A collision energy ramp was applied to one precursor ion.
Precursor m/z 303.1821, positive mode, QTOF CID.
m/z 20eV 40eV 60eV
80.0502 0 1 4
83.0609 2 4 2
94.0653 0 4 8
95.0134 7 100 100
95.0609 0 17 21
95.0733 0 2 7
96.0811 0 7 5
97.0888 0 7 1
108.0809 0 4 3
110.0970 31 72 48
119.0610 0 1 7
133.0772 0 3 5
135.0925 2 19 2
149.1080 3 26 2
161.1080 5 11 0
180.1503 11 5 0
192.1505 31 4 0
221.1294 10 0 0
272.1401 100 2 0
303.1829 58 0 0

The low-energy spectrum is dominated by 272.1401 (C15H18N3O2+), the high-energy spectrum by 95.0134 (C5H3O2+).
Ion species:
[M+H]+
For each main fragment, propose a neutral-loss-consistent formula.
272.1401 C15H18N3O2+; 192.1505 C11H18N3+; 180.1503 C10H18N3+; 161.1080 C10H13N2+; 149.1080 C9H13N2+; 135.0925 C8H11N2+; 110.0970 C7H12N+; 95.0609 C5H7N2+
Proposed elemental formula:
C16H22N4O2
Best-matching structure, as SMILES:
CN1CCCC(CNC(=O)c2ccoc2)C1c1ccnn1C
Name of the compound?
N-{[(2R,3S)-1-methyl-2-(1-methyl-1H-pyrazol-5-yl)piperidin-3-yl]methyl}furan-3-carboxamide
